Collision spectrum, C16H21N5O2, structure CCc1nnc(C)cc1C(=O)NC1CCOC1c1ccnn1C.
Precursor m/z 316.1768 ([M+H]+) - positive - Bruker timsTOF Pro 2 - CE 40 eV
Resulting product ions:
mz=149.072 int=100
mz=123.092 int=61
mz=121.077 int=54
mz=151.088 int=47
mz=166.098 int=42
mz=176.083 int=35
mz=122.084 int=33
mz=77.040 int=29
mz=194.093 int=20
mz=91.055 int=17
mz=93.069 int=15
mz=150.103 int=11
mz=108.069 int=10
mz=95.061 int=9
mz=217.145 int=8
mz=133.077 int=7
Collision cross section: 172.9
